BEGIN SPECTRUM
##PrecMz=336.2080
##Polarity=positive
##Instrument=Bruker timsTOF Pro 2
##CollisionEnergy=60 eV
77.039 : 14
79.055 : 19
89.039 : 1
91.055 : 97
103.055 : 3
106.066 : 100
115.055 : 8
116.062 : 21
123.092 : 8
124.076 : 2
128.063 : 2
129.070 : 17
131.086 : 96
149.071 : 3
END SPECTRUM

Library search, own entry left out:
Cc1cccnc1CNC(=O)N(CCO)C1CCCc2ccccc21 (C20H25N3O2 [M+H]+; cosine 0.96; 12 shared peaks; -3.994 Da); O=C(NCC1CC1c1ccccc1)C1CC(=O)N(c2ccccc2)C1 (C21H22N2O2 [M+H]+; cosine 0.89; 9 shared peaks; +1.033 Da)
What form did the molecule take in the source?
[M+H]+
Formulas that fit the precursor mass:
C21H25N3O (+2.9 ppm), C13H29N5O3S (+4.8 ppm), C16H25F4N3 (+6.8 ppm), C18H29N3OS (-7.2 ppm); 19 CHNOPSFCl formulas within 10 ppm
Neutral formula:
C21H25N3O
Translate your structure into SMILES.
c12ccccc1C(N(C(=O)NCc1cccc(C)n1)C1CC1)CCC2
